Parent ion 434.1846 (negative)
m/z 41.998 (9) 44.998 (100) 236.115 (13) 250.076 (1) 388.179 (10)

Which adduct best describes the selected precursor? [M+HCOO]-
Q: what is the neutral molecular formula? C19H24FN5O3
Marker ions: 41.998 = cyanate
Key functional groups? lactam, alcohol, urea, benzene ring, pyrazole, aryl fluoride
Please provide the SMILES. Cn1ccc(N2CCCC(NC(=O)NC(CO)Cc3ccc(F)cc3)C2=O)n1
Which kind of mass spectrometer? Orbitrap ID-X, MSn scans merged into one pseudo-MS2
Which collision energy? NCE 15/20/40/60 merged
